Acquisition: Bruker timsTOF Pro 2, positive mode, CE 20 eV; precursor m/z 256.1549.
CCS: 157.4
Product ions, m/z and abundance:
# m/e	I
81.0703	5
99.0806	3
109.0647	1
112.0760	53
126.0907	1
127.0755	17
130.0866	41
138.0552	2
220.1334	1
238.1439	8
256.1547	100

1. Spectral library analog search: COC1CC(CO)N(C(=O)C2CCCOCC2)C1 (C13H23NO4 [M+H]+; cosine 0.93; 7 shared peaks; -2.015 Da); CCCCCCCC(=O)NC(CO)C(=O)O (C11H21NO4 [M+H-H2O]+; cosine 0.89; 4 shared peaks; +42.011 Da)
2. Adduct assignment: [M+H]+
3. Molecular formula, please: C13H21NO4
4. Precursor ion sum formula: C13H22NO4+
5. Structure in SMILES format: CC1CC(C(=O)NC2CCC(C(=O)O)C2)CCO1
